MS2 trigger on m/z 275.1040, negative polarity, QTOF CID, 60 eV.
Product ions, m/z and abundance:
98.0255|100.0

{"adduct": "[M-H]-", "candidate_formulas": "C14H16N2O4 (+1.0 ppm), C9H19F3N2O2S (-2.4 ppm), C11H17FN2O5 (-3.2 ppm), C13H19F2O2P (+8.0 ppm); 24 CHNOPSFCl formulas within 10 ppm", "formula": "C14H16N2O4", "fragments": "98.0255 C4H4NO2-", "rdbe": "8", "smiles": "COc1cccc(NC(=O)CCN2C(=O)CCC2=O)c1", "name": "3-(2,5-dioxopyrrolidin-1-yl)-N-(3-methoxyphenyl)propanamide"}
